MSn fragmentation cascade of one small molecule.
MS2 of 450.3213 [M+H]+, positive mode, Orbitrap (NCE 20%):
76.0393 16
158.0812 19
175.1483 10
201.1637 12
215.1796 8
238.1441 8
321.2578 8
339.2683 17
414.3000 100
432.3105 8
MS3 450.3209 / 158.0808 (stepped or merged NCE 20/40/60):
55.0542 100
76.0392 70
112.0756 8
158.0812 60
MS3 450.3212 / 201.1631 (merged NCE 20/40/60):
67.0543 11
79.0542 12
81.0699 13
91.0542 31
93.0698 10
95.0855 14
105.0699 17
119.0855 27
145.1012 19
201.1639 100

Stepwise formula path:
C26H44NO5+, minus C19H32O2 gives C7H12NO3+
C26H44NO5+, minus C11H23NO5 gives C15H21+
Empirical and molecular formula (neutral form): C26H43NO5. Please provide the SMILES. CC(CCC(=O)NCC(=O)O)C1CCC2C3C(O)CC4CC(O)CCC4(C)C3CCC12C.
